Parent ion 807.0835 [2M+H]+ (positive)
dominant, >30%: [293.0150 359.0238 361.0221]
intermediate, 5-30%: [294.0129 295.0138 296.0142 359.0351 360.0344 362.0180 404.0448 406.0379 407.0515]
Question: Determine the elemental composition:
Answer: C16H13ClF3N3O2S
Question: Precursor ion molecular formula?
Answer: C32H27Cl2F6N6O4S2+
Question: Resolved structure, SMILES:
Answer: N(C(=O)C1CCC(=O)N1)c1ncc(Cc2cc(C(F)(F)F)ccc2Cl)s1
Question: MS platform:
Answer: Bruker timsTOF Pro 2
Question: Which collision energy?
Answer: 60 eV
Question: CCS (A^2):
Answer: 277.4
